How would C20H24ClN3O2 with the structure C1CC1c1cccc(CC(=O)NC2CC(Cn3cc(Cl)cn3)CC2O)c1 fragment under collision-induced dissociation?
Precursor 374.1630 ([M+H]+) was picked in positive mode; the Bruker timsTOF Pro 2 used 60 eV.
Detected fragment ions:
77.039 79
79.055 100
80.050 5
81.058 9
91.055 64
94.066 2
96.081 69
97.065 13
103.006 19
103.055 4
114.092 27
115.006 3
115.055 23
116.063 44
128.063 7
129.070 19
131.086 94
CCS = 188.8
